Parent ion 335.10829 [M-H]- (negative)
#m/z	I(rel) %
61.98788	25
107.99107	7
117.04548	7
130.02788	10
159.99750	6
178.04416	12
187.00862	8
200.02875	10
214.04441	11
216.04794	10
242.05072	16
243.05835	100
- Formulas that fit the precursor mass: C17H16N6S (-0.4 ppm), C11H23F2O7P (+1.8 ppm), C14H23ClFN2O2P (-4.2 ppm); 37 CHNOPSFCl formulas within 5 ppm
- Which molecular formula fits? C17H16N6S
- Structure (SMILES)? CCc1nc(Nc2cnn(Cc3ccccn3)c2)c2ccsc2n1
- MS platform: Orbitrap ID-X
- Which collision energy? 60% (normalized)
